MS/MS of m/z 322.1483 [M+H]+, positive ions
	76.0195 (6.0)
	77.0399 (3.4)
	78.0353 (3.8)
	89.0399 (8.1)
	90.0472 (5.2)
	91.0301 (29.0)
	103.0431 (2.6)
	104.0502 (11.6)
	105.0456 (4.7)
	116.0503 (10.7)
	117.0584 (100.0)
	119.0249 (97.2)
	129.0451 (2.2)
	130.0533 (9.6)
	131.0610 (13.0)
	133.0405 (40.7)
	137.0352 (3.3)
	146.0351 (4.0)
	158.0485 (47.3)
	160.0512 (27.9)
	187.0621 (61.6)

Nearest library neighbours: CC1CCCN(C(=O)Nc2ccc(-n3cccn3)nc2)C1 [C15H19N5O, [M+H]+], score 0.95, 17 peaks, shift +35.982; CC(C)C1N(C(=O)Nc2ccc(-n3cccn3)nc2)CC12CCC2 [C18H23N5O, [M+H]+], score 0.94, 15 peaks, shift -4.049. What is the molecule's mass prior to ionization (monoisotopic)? 321.1401. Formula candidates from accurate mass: C15H17F2N5O (+2.8 ppm), C16H26Cl2FN (-5.0 ppm), C12H24ClN5OS (+6.3 ppm), C14H25ClFN3S (-9.8 ppm); 30 CHNOPSFCl formulas within 10 ppm. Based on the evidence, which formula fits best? C15H17F2N5O. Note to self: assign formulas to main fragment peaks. 187.0621 C9H7N4O+; 133.0405 C7H5N2O+; 119.0249 C6H3N2O+. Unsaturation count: 9. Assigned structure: CC1CN(C(=O)Nc2ccc(-n3cccn3)nc2)CCC1(F)F. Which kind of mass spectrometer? Bruker timsTOF Pro 2. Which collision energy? 60 eV. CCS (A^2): 177.2.
